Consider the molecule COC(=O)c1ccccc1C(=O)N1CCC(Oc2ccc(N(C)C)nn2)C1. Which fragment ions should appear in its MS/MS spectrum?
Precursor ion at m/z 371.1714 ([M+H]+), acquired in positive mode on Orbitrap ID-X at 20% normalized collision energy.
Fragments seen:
m/e | int | assignment
140.082 | 19 | C6H10N3O+
163.039 | 100 | C9H7O3+
192.113 | 12 | C10H14N3O+
200.071 | 16 | C12H10NO2+
232.097 | 8 | C13H14NO3+
339.146 | 19 | C18H19N4O3+
371.172 | 23 | C19H23N4O4+
